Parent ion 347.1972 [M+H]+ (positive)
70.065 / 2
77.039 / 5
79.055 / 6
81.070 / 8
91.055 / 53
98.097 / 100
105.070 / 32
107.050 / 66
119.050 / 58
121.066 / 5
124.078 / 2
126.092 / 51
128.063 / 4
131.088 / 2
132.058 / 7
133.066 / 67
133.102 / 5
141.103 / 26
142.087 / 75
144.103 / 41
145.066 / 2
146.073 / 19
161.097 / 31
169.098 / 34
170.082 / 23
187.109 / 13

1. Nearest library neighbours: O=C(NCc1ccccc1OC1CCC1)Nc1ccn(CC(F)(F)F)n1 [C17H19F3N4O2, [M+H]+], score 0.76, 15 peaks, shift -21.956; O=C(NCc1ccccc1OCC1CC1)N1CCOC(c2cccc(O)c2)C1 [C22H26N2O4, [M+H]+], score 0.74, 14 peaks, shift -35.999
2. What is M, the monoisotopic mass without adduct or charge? 346.1893
3. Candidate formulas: C11H28ClFN6O3 (+1.1 ppm), C12H23F5N6 (-1.5 ppm), C19H26N2O4 (+1.9 ppm), C9H27FN8O3S (-3.4 ppm), C14H24F2N6O2 (-8.5 ppm); 38 CHNOPSFCl formulas within 10 ppm
4. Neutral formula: C19H26N2O4
5. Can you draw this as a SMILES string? CC1CC(C(=O)O)CN(C(=O)NCc2ccccc2OCC2CC2)C1
6. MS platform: Bruker timsTOF Pro 2
7. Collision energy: 40 eV
8. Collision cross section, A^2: 181.4
